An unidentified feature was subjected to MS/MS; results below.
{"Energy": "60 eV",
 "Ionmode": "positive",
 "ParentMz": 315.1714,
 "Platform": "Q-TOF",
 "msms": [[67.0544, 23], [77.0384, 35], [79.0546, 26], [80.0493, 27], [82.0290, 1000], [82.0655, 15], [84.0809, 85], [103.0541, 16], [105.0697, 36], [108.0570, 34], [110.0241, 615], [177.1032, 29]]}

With [M+H]+ as the ion type, we get M = 315.1714 - 1.0073 = 314.1641.
Even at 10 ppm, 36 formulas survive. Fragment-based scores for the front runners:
C15H23FN2O4 -0.2 ppm, 100%
C11H22N8OS +1.3 ppm, 100%
C18H22N2O3 +3.4 ppm, 100%
Coverage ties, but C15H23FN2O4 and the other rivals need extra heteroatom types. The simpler C18H22N2O3 is right (+3.4 ppm; RDBE 9).
Interpreting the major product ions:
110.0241 C5H4NO2+, loss of C13H19NO
108.0570 C7H8O+, loss of C11H15N2O2
105.0697 C8H9+, loss of C10H14N2O3
84.0809 C5H10N+, loss of C13H13NO3; tetrahydropyridinium (piperidine type)
82.0290 C4H4NO+, loss of C14H19NO2
77.0384 C6H5+, loss of C12H18N2O3; phenyl
Parts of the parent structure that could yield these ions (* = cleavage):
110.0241 *C(=O)c1cc(C)no1
105.0697 *c1cc(C)ccc1C
84.0809 *C1CCN(*)CC1
82.0290 *c1cc(C)no1
The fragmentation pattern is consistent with Cc1ccc(C)c(OC2CCN(C(=O)c3cc(C)no3)CC2)c1, formula C18H22N2O3.
